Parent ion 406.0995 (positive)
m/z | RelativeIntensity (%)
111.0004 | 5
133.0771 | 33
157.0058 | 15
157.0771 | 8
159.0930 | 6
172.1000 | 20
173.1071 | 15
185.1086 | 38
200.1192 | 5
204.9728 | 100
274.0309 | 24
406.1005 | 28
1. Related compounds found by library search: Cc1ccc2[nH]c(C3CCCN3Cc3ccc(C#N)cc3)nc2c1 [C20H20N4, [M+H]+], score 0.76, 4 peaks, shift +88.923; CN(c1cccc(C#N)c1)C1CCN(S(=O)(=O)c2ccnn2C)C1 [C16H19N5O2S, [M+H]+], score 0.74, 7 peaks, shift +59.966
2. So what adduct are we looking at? [M+H]+
3. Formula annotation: C19H20ClN3O3S
4. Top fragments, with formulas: 274.0309 C11H13ClNO3S+, 204.9728 C7H6ClO3S+, 172.1000 C11H12N2+
5. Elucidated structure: COc1cc(Cl)ccc1S(=O)(=O)N1CCCC1c1nc2ccccc2n1C
6. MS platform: Bruker timsTOF Pro 2
7. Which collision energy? 40 eV
8. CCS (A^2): 190.0
